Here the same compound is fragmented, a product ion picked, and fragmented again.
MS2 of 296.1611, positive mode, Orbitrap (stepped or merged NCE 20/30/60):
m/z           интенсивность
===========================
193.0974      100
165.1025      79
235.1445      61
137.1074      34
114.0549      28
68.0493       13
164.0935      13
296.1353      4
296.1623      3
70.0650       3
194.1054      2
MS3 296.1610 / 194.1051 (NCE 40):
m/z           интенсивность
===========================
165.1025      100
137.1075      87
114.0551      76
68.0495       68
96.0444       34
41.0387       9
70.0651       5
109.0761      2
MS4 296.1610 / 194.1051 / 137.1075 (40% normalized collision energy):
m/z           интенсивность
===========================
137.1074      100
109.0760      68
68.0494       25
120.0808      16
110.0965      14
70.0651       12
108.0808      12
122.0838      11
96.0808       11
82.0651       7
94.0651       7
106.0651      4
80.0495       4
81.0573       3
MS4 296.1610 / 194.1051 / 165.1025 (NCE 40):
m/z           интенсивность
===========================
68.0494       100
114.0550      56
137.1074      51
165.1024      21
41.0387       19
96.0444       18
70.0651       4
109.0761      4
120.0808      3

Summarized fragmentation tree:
C14H22N3O4+, minus C4H8NO2 gives C10H14N2O2+, minus C2HO2 gives C8H13N2+
C14H22N3O4+, minus C4H8NO2 gives C10H14N2O2+, minus CHO gives C9H13N2O+
Question: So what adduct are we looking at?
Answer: [M+H]+
Question: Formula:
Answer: C14H21N3O4
Question: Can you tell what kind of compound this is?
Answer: Carboxylic acids and derivatives / Amino acids, peptides, and analogues
Question: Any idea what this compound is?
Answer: 1-(5,10-dioxo-2,3,5a,6,7,8-hexahydro-1H-dipyrrolo[1,2-d:1',2'-f]pyrazin-10a-yl)propan-2-yl carbamate
Question: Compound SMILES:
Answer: CC(CC12CCCN1C(=O)C1CCCN1C2=O)OC(N)=O
